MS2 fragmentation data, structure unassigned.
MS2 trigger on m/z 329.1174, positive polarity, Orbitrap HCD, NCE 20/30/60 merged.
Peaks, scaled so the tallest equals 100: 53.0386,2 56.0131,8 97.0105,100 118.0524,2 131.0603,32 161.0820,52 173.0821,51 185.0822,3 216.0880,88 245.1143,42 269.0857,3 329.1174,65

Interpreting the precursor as [M+H]+ gives M = 329.1174 - 1.0073, i.e. 328.1101 Da.
The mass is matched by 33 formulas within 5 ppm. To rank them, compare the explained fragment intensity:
C15H16N6OS -1.5 ppm, 100%
C12H14F2N6O3 +1.8 ppm, 73%
C11H21FN2O6S -1.0 ppm, 64%
C12H22F2N2O2S2 +3.2 ppm, 63%
C15H16N6OS explains m/z 97.0105 as C5H5S+, a fragment for which C12H14F2N6O3 has no subformula.
C15H16N6OS is favoured by the fragmentation data (-1.5 ppm; RDBE 11).
Fragment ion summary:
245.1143 C11H13N6O+, loss of C4H4S
216.0880 C10H10N5O+, loss of C5H7NS
173.0821 C9H9N4+, loss of C6H8N2OS
161.0820 C8H9N4+, loss of C7H8N2OS
97.0105 C5H5S+, loss of C10H12N6O
56.0131 C2H2NO+, loss of C13H15N5S
Which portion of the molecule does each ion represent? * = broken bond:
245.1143 *CNC(=O)NCc1cc(-c2cnccn2)nn1C
216.0880 *C(=O)NCc1cc(-c2cnccn2)nn1C
173.0821 *Cc1cc(-c2cnccn2)nn1C
161.0820 *c1cc(-c2cnccn2)nn1C
Candidate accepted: c1(-c2cc(CNC(=O)NCc3cccs3)n(C)n2)cnccn1, C15H16N6OS.
